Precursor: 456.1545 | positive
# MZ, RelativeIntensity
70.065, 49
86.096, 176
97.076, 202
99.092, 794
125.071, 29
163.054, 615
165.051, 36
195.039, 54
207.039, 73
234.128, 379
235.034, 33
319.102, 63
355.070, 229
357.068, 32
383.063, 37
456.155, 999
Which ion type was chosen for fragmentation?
[M+H]+
Candidate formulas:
C19H26FN5O3S2 (+2.4 ppm), C19H21N9O3S (-3.5 ppm), C14H24F2N7O6P (-4.7 ppm), C22H27ClFNO6 (-8.5 ppm); 257 CHNOPSFCl formulas within 10 ppm
State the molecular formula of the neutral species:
C19H26FN5O3S2
Deduce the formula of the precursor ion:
C19H27FN5O3S2+
Number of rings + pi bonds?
9
Connectivity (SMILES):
N1(CC(=O)Nc2nc(-c3ccc(F)cc3)cs2)CCN(S(=O)(=O)N(CC)CC)CC1
Instrument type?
Bruker timsTOF Pro 2
Energy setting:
stepped 20/40/60 eV
Collision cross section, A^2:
199.4
